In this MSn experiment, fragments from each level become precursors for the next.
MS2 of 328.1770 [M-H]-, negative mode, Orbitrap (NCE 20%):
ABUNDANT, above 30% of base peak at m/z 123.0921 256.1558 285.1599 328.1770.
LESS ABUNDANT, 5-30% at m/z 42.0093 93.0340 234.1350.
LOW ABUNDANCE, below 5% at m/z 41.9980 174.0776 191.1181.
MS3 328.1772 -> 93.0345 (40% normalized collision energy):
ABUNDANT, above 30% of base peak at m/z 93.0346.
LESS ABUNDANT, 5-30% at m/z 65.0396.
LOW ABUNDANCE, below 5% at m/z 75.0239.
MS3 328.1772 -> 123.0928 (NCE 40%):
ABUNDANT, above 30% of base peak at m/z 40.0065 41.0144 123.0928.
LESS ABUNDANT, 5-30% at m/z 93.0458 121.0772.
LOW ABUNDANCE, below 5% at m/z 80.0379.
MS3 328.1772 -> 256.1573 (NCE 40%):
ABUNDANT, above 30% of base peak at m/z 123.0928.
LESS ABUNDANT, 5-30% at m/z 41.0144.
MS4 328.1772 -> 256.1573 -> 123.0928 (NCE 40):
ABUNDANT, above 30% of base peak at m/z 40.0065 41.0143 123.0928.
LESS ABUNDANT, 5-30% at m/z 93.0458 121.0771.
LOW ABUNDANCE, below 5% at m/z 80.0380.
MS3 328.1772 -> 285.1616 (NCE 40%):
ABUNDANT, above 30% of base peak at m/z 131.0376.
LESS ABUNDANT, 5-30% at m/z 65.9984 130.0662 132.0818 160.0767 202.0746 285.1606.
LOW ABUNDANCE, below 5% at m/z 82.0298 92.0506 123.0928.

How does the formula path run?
C17H22N5O2- -(C11H17N5O)-> C6H5O-
C17H22N5O2- -(C3H4O2)-> C14H18N5-
Question: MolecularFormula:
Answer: C17H23N5O2
Question: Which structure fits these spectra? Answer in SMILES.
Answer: CC(Oc1ccccc1)C(=O)NCc1nnnn1C1CCCCC1
